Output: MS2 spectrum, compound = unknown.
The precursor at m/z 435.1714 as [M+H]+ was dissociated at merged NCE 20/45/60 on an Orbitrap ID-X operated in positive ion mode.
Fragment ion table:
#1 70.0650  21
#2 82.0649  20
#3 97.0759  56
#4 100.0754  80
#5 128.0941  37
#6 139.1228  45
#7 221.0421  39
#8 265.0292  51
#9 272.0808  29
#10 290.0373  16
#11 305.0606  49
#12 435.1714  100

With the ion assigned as [M+H]+, the free molecule has mass 435.1714 - 1.0073 = 434.1641.
103 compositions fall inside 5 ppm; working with C23H25F3N2OS (+0.4 ppm; RDBE 11).
MS2 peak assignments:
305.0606 C17H12F3S+, loss of C6H14N2O
272.0808 C17H11F3+, loss of C6H15N2OS
265.0292 C14H8F3S+, loss of C9H18N2O
221.0421 C15H9S+, loss of C8H17F3N2O
139.1228 C8H15N2+, loss of C15H11F3OS
128.0941 C6H12N2O+, loss of C17H14F3S
100.0754 C5H10NO+, loss of C18H16F3NS
97.0759 C5H9N2+, loss of C18H17F3OS
70.0650 C4H8N+, loss of C19H18F3NOS
Solution: Flupenthixol (C23H25F3N2OS), SMILES OCCN1CCN(CCC=C2c3ccccc3Sc3ccc(C(F)(F)F)cc32)CC1.
Alternative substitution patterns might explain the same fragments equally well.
